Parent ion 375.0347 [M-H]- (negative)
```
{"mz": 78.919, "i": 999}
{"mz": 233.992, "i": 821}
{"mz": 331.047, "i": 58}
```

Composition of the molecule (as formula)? C17H17BrN2O3. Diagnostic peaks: 78.919 = bromide. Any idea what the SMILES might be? Cn1c(C(=O)N2CCC(C(=O)O)C2)ccc1-c1ccccc1Br. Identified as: 1-[5-(2-bromophenyl)-1-methyl-1H-pyrrole-2-carbonyl]pyrrolidine-3-carboxylic acid. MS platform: Bruker timsTOF Pro 2. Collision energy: 40 eV. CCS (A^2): 190.1.
